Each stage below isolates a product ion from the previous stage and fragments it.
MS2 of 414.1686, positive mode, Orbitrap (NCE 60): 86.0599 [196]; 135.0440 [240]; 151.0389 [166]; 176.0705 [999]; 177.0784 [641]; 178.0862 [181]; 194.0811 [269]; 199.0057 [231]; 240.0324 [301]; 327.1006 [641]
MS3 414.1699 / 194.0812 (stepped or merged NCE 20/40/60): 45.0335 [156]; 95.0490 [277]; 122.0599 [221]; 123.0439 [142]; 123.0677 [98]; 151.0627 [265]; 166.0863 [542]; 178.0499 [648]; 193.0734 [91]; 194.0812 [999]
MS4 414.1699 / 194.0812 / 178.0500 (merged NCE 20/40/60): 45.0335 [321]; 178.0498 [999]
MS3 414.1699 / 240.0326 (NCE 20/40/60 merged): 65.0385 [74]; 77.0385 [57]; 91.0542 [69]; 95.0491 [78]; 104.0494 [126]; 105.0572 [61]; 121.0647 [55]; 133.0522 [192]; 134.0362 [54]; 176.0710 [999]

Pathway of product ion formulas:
C18H28N3O6S+, minus C8H18N2O2 gives C10H10NO4S+
Give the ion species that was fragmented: [M+H]+
Which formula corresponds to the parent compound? C18H27N3O6S
SMILES: COc1ccc(S(=O)(=O)N2CCOCC2)cc1C(=O)NCCN1CCOCC1
